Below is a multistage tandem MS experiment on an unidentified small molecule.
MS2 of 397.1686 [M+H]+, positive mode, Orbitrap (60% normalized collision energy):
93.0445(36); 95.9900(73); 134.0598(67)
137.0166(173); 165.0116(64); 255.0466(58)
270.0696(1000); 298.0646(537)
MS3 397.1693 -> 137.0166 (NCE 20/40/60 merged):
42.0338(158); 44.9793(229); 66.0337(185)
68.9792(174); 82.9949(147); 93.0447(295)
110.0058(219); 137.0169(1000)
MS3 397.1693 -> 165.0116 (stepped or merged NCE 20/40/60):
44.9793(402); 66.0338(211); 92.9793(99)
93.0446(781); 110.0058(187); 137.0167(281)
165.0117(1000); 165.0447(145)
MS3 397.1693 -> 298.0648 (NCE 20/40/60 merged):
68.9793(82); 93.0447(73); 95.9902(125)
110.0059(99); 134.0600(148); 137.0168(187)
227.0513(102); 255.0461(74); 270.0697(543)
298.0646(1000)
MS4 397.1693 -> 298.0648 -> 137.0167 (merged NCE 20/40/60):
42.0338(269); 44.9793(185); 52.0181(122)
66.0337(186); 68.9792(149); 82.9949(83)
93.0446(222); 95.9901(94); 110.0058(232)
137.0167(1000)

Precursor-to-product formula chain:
C21H25N4O2S+ -(C6H13N)-> C15H12N3O2S+
{"formula": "C21H24N4O2S", "smiles": "COc1ccc(-c2nc(C)c3c(N)c(C(=O)NC4CCCCC4)sc3n2)cc1"}
